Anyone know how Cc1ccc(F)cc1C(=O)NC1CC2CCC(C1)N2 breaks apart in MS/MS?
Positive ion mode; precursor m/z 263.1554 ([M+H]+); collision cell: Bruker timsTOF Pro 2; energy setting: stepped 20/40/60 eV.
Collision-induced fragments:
strong (>30%): 263.156 246.129 137.040 109.045 154.067 77.039
medium (5-30%): 91.054 93.070 84.081 83.029 111.060 110.097 67.054
